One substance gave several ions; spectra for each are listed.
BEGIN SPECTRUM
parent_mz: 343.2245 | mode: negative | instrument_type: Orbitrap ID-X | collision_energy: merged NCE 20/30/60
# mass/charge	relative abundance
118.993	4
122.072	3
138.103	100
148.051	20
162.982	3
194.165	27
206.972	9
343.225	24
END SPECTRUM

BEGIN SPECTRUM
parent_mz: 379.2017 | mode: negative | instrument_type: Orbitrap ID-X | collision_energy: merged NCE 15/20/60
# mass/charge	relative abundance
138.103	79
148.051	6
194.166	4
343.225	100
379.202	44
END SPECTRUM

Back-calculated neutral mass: 344.2318 from 343.2245 as [M-H]-; 344.2323 from 379.2017 as [M+Cl]-.
Formula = C18H28N6O
Fragments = from the [M-H]- precursor, 194.165 C11H20N3-; 148.051 C7H6N3O-; 138.103 C7H12N3-; 122.072 C6H8N3-
Smiles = Cc1nccc(CNC(=O)Nc2cc(C(C)(C)C)nn2C(C)(C)C)n1
